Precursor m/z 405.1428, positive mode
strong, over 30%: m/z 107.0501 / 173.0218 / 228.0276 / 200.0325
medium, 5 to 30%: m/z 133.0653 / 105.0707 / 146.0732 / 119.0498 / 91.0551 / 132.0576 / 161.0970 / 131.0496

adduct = [M+H]+
formula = C21H19F3N2O3
fragments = 228.0276 C10H5F3NO2+, 200.0325 C9H5F3NO+, 133.0653 C9H9O+, 131.0496 C9H7O+
smiles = O=C(c1cc2ccc(OC(F)(F)F)cc2[nH]1)N1CCC(c2ccc(O)cc2)CC1
instrument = Bruker timsTOF Pro 2
collision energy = 60 eV
ccs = 202.3
